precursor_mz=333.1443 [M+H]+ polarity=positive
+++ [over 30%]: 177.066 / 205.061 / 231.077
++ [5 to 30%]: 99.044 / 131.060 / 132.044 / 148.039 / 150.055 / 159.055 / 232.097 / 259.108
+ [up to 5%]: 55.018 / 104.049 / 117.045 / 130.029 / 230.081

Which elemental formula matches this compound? C17H20N2O5. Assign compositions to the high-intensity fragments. 231.077 C12H11N2O3+; 205.061 C10H9N2O3+; 177.066 C9H9N2O2+. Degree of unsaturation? 9. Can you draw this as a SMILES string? N#Cc1c(C(CC)C(=O)OCC)cc2n(c1=O)CCC21OCCO1. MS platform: Orbitrap ID-X. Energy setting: 60% (normalized).
